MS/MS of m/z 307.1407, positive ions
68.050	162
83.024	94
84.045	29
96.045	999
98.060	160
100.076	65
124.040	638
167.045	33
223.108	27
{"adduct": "[M+H]+", "candidate_formulas": "C14H18N4O4 (+2.0 ppm), C17H17F3N2 (-3.1 ppm), C14H19ClN6 (-8.3 ppm); 28 CHNOPSFCl formulas within 10 ppm", "formula": "C14H18N4O4", "fragments": "124.040 C6H6NO2+; 96.045 C5H6NO+; 68.050 C4H6N+", "diagnostic_ions": "100.076 = methylene-morpholinium", "groups": "amide; morpholine", "smiles": "Cc1noc(C2C(C)OCCN2C(=O)c2oc(C)nc2C)n1", "instrument": "Bruker timsTOF Pro 2", "collision_energy": "40 eV", "ccs": "170.3"}
